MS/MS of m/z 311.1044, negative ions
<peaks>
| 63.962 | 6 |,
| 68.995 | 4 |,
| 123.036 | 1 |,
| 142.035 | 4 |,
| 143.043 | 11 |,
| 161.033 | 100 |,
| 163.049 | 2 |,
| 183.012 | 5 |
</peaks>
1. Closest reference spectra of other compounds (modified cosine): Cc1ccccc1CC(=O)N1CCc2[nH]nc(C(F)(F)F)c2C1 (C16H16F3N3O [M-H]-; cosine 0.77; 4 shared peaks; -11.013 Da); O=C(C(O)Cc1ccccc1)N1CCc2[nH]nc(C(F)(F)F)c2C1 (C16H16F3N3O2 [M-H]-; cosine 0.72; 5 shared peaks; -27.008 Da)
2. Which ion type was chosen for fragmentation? [M-H]-
3. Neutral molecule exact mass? 312.1119
4. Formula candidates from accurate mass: C12H19F3N2O2S (-0.8 ppm), C13H23F2O2PS (-2.5 ppm), C9H17F5N2O4 (+2.7 ppm), C12H17ClN6O2 (+4.9 ppm); 23 CHNOPSFCl formulas within 5 ppm
5. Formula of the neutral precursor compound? C12H19F3N2O2S
6. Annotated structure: O=S(=O)(Cc1cc(C(F)(F)F)nn1C)C(C)(C)C(C)C
7. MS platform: Orbitrap ID-X
8. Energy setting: NCE 60
